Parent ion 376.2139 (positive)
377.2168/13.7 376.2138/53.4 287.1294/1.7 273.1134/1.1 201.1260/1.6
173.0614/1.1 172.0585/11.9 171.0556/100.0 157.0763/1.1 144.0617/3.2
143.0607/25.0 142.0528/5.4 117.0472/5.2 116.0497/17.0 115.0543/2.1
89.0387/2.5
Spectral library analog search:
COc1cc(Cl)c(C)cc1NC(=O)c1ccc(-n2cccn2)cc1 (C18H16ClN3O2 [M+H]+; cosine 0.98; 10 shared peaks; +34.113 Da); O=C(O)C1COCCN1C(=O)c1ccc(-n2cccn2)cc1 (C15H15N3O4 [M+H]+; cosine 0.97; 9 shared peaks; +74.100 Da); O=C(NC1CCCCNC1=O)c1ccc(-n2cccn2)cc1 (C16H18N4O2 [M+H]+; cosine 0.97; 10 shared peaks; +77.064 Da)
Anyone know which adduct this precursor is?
[M+H]+
Calc. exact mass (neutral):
375.2059
Which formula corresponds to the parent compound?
C22H25N5O
Give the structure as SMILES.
CCN1CCN(c2ccccc2NC(=O)c2ccc(-n3cccn3)cc2)CC1
Name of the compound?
N-[2-(4-ethylpiperazin-1-yl)phenyl]-4-(1H-pyrazol-1-yl)benzamide
Which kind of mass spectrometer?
Bruker timsTOF Pro 2
Energy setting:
20/40/60 eV combined
CCS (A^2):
196.5
